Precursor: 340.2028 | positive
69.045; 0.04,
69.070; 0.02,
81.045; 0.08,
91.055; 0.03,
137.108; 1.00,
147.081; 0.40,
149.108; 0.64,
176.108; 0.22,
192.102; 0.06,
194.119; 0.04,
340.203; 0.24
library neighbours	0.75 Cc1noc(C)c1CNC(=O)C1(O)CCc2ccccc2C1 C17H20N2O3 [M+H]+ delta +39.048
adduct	[M+H]+
candidate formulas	C15H28F3N3S (-0.2 ppm), C13H25N9S (+0.5 ppm), C12H27ClFN7O (+1.6 ppm), C11H27FN7O2P (+2.2 ppm), C20H25N3O2 (+2.5 ppm); 15 CHNOPSFCl formulas within 5 ppm
formula	C20H25N3O2
diagnostic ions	91.055 = benzyl/tropylium
smiles	COc1cccc2c1C(C(=O)NCc1cnn(CC3CCC3)c1)CC2
instrument	Orbitrap ID-X
collision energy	NCE 20
